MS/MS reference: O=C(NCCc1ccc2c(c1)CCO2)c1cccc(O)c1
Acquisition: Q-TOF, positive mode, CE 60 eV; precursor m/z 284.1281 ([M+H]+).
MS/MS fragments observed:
  mz:77.040 ab:24
  mz:91.056 ab:100
  mz:93.035 ab:59
  mz:103.056 ab:25
  mz:104.063 ab:18
  mz:107.051 ab:42
  mz:117.071 ab:24
  mz:127.055 ab:36
  mz:128.063 ab:99
  mz:131.050 ab:28
  mz:132.058 ab:37
  mz:147.082 ab:28
Ion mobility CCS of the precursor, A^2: 237.3
